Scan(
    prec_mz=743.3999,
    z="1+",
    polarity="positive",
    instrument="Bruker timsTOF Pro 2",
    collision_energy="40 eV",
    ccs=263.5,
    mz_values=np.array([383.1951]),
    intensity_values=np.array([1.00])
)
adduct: [2M+Na]+
formula: C20H28N2O4
fragments: 383.1951 C20H28N2NaO4+
